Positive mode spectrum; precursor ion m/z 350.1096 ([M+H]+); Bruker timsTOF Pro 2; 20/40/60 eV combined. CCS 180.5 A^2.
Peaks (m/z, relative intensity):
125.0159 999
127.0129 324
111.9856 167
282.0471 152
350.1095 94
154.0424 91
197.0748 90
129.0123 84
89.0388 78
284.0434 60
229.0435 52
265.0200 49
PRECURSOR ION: C17H21ClN3OS+
DIAGNOSTIC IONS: 125.0159 = chlorobenzyl
FORMULA: C17H20ClN3OS
GROUPS: amide; primary amine; benzene ring; thiazole; aryl chloride
SMILES: NCc1nc(C(=O)N(Cc2ccccc2Cl)C2CCCC2)cs1
